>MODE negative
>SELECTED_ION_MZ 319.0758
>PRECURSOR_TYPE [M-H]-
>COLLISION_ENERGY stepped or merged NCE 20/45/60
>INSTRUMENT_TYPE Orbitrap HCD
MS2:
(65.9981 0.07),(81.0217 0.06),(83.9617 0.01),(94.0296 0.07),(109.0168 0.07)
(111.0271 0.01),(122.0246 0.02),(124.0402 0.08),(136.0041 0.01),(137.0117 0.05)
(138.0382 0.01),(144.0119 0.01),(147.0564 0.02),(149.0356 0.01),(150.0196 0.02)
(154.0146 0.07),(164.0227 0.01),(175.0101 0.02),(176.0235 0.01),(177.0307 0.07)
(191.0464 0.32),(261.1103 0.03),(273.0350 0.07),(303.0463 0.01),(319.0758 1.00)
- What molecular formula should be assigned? C15H16N2O4S
- Any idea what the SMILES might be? COc1cc(=O)[nH]cc1C(=O)N1CCOC(c2ccsc2)C1
